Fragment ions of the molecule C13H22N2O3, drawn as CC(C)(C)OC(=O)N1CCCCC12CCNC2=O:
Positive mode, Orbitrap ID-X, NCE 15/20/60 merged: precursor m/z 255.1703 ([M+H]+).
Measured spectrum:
98.097 52
110.097 34
127.123 26
155.118 100
199.108 13
